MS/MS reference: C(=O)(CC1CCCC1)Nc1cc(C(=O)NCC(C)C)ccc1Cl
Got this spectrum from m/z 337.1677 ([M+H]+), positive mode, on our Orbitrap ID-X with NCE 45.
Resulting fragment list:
1) 55.054;8
2) 57.070;11
3) 83.085;19
4) 128.026;21
5) 154.005;6
6) 171.032;6
7) 202.123;10
8) 227.095;8
9) 228.102;100
10) 238.100;4
11) 245.128;4
12) 264.079;55
13) 301.191;10
